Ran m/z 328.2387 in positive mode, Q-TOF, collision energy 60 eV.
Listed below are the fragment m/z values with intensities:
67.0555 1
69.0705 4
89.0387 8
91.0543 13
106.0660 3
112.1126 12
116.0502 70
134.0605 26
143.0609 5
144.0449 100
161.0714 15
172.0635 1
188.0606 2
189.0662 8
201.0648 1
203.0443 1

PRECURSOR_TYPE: [M+H]+
Predicted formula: C20H29N3O
Elucidated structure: CC(C)(CCN1CCCCCC1)NC(=O)c1cccc(CC#N)c1
